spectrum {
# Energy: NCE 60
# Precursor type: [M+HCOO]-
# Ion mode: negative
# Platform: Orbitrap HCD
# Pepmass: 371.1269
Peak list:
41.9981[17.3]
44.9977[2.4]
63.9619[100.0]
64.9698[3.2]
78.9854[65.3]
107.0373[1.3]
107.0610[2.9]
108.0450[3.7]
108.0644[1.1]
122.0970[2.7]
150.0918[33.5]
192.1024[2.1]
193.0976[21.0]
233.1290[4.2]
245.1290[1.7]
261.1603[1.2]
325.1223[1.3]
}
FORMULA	C15H22N2O4S
SMILES	CC(C)Cc1cc(C(=O)NC2(C)CCS(=O)(=O)C2)cc(=O)[nH]1
